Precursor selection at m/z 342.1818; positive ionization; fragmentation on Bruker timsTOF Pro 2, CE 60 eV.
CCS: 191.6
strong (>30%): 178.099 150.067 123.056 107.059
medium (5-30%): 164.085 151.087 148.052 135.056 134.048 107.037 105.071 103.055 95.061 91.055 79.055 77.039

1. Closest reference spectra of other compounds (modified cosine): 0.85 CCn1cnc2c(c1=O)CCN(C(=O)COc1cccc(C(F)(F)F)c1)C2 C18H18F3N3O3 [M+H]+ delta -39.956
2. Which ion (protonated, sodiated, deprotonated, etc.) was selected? [M+H]+
3. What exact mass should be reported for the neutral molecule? 341.1739
4. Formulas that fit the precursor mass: C19H23N3O3 (+1.7 ppm), C11H27N5O5S (+3.6 ppm), C17H20FN7 (-5.6 ppm), C17H22F3N3O (+8.9 ppm), C14H21F2N7O (-8.9 ppm); 40 CHNOPSFCl formulas within 10 ppm
5. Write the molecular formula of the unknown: C19H23N3O3
6. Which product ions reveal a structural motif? 91.055 = benzyl/tropylium, 77.039 = phenyl
7. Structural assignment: CCc1ccc(OCC(=O)N2CCc3c(ncn(CC)c3=O)C2)cc1
